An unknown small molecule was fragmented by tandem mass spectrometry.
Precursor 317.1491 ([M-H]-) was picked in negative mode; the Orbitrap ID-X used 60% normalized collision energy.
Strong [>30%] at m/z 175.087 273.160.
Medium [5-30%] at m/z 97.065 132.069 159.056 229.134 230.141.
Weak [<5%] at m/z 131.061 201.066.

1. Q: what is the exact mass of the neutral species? 318.1580
2. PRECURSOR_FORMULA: C17H21N2O4-
3. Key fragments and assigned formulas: 273.160 C16H21N2O2-; 229.134 C14H17N2O-; 175.087 C10H11N2O-; 159.056 C9H7N2O-; 97.065 C6H9O-
4. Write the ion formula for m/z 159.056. C9H7N2O-
5. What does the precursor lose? CO2 (carbon dioxide) to 273.160
6. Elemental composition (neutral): C17H22N2O4
7. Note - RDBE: 8
8. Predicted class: Organoheterocyclic compounds > Indoles and derivatives
9. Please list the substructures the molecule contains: carboxylic acid, amide, benzene ring
10. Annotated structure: CC(=O)N1CCc2cc(NC(=O)CC(C)(C)CC(=O)O)ccc21
11. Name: 5-[(1-acetyl-2,3-dihydro-1H-indol-5-yl)amino]-3,3-dimethyl-5-oxopentanoic acid
